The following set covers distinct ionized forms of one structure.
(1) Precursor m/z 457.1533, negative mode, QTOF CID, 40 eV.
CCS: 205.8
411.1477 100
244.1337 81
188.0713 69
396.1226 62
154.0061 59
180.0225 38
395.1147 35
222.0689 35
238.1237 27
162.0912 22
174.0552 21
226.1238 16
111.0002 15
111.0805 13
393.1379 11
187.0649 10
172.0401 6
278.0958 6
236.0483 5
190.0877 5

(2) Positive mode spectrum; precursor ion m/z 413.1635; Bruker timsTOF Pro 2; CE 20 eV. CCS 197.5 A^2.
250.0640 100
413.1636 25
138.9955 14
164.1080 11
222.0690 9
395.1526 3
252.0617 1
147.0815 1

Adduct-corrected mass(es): 412.1551 from 457.1533 as [M+HCOO]-; 412.1562 from 413.1635 as [M+H]+.
FORMULA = C23H25ClN2O3
FRAGMENTS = from the [M+H]+ precursor, 250.0640 C13H13ClNO2+, 222.0690 C12H13ClNO+, 164.1080 C10H14NO+, 138.9955 C7H4ClO+
SMILES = O=C(NC1(c2cccc(OC)c2)CC1)C1CCCN(C(=O)c2ccc(Cl)cc2)C1
